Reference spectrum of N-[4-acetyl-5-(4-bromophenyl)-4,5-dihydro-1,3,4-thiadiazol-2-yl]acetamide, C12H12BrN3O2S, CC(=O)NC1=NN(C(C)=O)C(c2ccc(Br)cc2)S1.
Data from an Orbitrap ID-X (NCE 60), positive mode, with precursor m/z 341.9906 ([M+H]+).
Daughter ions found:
181.9597 (100%) "C7H5BrN+", 83.0238 (80%) "C3H3N2O+", 100.0503 (76%) "C3H6N3O+", 182.9677 (63%) "C7H6BrN+", 240.9425 (32%) "C8H6BrN2S+", 183.9754 (26%) "C7H7BrN+", 57.0446 (24%) "C2H5N2+", 60.0442 (14%) "C2H6NO+", 58.0399 (14%), 43.0178 (13%) "C2H3O+", 102.0118 (12%) "C2H4N3S+", 225.9319 (9%) "C8H5BrNS+"
